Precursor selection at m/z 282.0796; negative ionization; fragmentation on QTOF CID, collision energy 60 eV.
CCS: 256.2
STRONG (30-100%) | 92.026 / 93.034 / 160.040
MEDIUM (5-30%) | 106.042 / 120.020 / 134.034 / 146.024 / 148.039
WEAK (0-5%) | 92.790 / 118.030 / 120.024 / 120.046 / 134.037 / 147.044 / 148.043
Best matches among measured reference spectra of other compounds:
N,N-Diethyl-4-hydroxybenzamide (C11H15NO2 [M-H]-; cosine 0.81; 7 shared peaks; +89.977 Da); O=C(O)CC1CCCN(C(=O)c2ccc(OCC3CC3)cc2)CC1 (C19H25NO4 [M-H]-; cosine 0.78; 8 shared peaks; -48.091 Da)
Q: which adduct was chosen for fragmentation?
[M-H]-
Composition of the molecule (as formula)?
C13H17NO4S
Fragment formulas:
160.040 C9H6NO2-, 93.034 C6H5O-, 92.026 C6H4O-
Molecule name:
2-[(4-methoxyphenyl)formamido]-4-(methylsulfanyl)butanoic acid
Predicted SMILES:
c1cc(OC)ccc1C(=O)NC(CCSC)C(=O)O
